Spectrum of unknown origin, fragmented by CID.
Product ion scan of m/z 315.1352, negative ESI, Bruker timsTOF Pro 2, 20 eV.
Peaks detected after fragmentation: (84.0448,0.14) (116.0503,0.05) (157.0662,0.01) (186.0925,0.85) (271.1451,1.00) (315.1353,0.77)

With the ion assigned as [M-H]-, the free molecule has mass 315.1352 + 1.0073 = 316.1425.
We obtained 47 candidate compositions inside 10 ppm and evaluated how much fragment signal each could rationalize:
C17H20N2O4 +0.5 ppm, 100%
C10H20N8O2S -1.6 ppm, 100%
C11H21N6O3P +3.8 ppm, 100%
C10H17FN8O3 +5.4 ppm, 100%
C15H19F3N2O2 +8.3 ppm, 100%
Tied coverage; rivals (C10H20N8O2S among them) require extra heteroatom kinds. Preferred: C17H20N2O4, +0.5 ppm, RDBE 9.
Fragment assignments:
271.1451 C16H19N2O2-, loss of carbon dioxide (CO2)
186.0925 C12H12NO-, loss of C5H7NO3
116.0503 C8H6N-, loss of C9H13NO4
84.0448 C4H6NO-, loss of C13H13NO3
The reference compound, O=C1CCCN1Cc1ccccc1CNC(=O)C1(C(=O)O)CC1, has the formula C17H20N2O4.
